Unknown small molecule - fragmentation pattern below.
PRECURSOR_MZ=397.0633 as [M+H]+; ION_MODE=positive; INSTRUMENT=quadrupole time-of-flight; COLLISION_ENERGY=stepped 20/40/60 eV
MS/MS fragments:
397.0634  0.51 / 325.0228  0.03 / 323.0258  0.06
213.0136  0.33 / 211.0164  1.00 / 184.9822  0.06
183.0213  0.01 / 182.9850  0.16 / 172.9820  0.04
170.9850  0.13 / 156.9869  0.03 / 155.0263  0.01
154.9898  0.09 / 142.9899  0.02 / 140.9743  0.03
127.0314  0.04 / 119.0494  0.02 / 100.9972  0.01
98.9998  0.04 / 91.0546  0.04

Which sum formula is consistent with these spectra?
C17H17ClN2O5S
Putative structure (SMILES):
CCOC(=O)Cc1csc(NC(=O)c2cc(Cl)c3c(c2)OCCCO3)n1
